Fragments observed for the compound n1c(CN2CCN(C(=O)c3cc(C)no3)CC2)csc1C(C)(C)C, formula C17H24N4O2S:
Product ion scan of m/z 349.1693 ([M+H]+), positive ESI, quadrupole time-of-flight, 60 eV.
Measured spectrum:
 Peak m/z rel. int. Annotation
   98.007       100   C4H4NS+
   70.997        20
  154.070        15  C8H12NS+
  112.023         9
Ion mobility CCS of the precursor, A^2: 190.5
